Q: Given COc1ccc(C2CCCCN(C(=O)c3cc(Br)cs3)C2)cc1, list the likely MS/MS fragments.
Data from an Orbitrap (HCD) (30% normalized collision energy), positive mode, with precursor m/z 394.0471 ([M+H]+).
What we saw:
m/z 81.0697 22, 121.0646 89, 147.0802 6, 161.0958 3, 188.9002 100, 189.1272 8, 205.9269 6, 217.9269 17, 230.9300 3, 285.9896 18, 394.0457 8
